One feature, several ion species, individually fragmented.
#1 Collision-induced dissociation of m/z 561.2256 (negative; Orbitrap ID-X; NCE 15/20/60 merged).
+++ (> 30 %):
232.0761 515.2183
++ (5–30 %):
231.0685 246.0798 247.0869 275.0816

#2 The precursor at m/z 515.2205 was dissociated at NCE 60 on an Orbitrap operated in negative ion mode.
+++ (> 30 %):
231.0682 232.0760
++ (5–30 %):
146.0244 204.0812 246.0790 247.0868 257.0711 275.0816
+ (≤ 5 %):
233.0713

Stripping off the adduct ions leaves 516.2274 from 561.2256 as [M+HCOO]-, 516.2278 from 515.2205 as [M-H]-.
1. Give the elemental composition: C31H28N6O2
2. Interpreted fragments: from the [M-H]- precursor, 257.0711 C17H9N2O-; 247.0868 C16H11N2O-; 232.0760 C16H10NO-; 204.0812 C15H10N-; 146.0244 C8H4NO2-
3. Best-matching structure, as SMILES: Cn1cnc(Cn2ccc3ccc(CNCc4[nH]c5ccccc5c4C4NC(=O)c5ccc(O)cc54)cc32)c1
